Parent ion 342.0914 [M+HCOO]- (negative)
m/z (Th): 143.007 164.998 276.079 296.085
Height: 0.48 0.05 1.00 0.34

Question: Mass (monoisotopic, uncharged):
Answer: 297.0932
Question: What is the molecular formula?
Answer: C15H17ClFNO2
Question: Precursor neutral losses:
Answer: CH2O2 (formic acid from the adduct) to 296.085
Question: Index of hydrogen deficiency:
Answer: 7
Question: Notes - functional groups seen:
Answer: amide, benzene ring, aryl fluoride, aryl chloride
Question: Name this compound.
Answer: 2-(3-chloro-2-fluorophenyl)-N-{6-oxaspiro[2.5]octan-1-yl}acetamide
Question: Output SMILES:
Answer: O=C(Cc1cccc(Cl)c1F)NC1CC12CCOCC2
Question: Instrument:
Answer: Bruker timsTOF Pro 2
Question: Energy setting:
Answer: 20/40/60 eV combined
Question: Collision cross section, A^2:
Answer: 188.4
